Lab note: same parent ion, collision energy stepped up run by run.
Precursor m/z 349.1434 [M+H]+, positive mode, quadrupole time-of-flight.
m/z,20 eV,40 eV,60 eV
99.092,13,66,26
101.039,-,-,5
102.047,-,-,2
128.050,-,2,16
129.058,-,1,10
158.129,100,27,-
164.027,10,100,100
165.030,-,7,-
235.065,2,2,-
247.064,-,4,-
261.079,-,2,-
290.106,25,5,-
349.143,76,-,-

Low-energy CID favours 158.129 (C7H16N3O+), whereas high-energy CID favours 164.027 (C9H7ClN+).
1. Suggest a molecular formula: C17H21ClN4O2
2. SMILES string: c12ccc(Cl)cc1c(CC(=O)N1CCN(CC(=O)NC)CC1)c[nH]2
